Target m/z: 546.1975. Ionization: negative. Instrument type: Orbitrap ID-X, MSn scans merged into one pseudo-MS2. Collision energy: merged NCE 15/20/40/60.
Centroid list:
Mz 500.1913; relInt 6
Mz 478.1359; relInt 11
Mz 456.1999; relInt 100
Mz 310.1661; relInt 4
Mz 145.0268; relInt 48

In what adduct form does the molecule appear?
[M+HCOO]-
Exact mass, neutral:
501.1988
Formula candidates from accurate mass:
C22H35F4NO3S2 (-0.3 ppm), C25H26F3N5O3 (+1.0 ppm), C19H36FN3O7S2 (+2.8 ppm), C21H35Cl2F2N3O4 (+4.0 ppm); 140 CHNOPSFCl formulas within 5 ppm
Assigned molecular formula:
C25H26F3N5O3
Note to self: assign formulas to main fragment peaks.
500.1913 C25H25F3N5O3-; 456.1999 C24H25F3N5O-
What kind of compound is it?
Anilides
Structure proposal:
CN(C)c1nc(Cc2ccc(NC(=O)c3ccc(C(F)(F)F)cc3)cc2)nc(N(C)C)c1CC(=O)O
